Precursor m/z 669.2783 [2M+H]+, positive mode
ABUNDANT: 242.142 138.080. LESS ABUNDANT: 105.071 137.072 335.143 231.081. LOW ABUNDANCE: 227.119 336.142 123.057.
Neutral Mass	334.1351
Formula	C17H22N2O3S
Fragments	335.143 C17H23N2O3S+; 227.119 C14H15N2O+; 138.080 C7H10N2O+; 137.072 C7H9N2O+; 105.071 C8H9+
Smiles	CCS(=O)(=O)Nc1ccc(NC(C)c2ccccc2)cc1OC
Instrument	Bruker timsTOF Pro 2
Collision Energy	20/40/60 eV combined
Ccs	242.9
